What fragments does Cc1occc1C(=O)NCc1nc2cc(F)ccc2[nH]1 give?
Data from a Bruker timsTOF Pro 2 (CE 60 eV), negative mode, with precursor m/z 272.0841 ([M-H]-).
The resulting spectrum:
ProductMz: 81.0333 96.0434 115.0296 124.0401 135.0374 148.0436 164.0619
relative abundance: 2 3 20 5 100 47 12
Ion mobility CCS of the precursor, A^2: 162.6
